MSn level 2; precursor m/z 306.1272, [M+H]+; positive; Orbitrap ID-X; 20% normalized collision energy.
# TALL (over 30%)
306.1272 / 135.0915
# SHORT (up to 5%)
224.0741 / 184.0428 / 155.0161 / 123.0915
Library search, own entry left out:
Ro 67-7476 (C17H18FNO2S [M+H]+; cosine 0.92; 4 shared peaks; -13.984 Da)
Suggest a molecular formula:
C15H19N3O2S
Peak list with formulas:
224.0741 C11H14NO2S+, 135.0915 C8H11N2+, 123.0915 C7H11N2+
Total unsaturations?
8
SMILES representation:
Cc1cccc(S(=O)(=O)N2CCCCC2c2ccn[nH]2)c1
